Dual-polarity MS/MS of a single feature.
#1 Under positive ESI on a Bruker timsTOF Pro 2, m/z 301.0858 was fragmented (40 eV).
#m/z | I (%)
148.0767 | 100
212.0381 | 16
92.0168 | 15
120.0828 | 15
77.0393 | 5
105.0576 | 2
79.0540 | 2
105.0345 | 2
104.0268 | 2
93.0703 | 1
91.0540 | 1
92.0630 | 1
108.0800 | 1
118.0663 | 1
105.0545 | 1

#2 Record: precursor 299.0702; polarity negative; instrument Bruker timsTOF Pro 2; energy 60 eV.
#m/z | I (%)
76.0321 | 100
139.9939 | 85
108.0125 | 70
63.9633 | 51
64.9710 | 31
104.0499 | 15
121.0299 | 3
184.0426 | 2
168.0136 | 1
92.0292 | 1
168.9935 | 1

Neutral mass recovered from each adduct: 300.0785 from 301.0858 as [M+H]+, 300.0775 from 299.0702 as [M-H]-.
What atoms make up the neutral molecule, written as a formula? C12H16N2O5S
Can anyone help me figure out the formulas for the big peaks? from the [M+H]+ precursor, 212.0381 C9H10NO3S+, 148.0767 C9H10NO+, 92.0168 C2H6NOS+, 77.0393 C6H5+
Structure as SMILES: C(=O)(O)C(C)NC(=O)c1ccc(S(=O)(=O)N(C)C)cc1
